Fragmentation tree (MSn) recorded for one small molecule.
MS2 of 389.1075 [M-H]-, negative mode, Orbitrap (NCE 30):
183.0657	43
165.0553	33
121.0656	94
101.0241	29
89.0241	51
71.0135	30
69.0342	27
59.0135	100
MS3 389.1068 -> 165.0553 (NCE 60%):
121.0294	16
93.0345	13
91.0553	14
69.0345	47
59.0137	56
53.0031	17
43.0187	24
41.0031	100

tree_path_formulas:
C16H21O11- -(C7H12O8)-> C9H9O3-
{"formula": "C16H22O11", "smiles": "OC1C(OC2OC=C(C(=O)O)C3CC(=O)OC(C)C23)OC(CO)C(O)C1O", "main_family": "Oleaceae"}
